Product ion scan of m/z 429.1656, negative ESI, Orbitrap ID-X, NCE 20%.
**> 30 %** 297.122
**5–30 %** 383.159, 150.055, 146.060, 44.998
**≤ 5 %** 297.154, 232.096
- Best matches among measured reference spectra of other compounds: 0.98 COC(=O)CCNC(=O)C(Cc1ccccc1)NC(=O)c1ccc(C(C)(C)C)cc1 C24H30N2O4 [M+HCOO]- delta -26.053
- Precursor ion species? [M+HCOO]-
- Proposed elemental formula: C21H24N2O5
- What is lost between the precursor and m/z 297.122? C5H8O4
- Structure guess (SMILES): COC(=O)CCNC(=O)C(Cc1ccccc1)NC(=O)c1ccc(OC)cc1
